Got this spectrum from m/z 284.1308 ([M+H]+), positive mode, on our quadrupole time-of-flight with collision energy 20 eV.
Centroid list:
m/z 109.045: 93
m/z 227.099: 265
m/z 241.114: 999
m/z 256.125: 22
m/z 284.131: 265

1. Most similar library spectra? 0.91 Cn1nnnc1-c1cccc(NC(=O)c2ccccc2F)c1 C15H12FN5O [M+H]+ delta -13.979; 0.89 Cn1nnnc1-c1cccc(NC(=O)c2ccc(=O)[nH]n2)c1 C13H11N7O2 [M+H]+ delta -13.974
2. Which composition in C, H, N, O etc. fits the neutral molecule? C15H14FN5
3. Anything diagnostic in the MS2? 109.045 = fluorobenzyl
4. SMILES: Cn1nnnc1-c1cccc(NCc2cccc(F)c2)c1
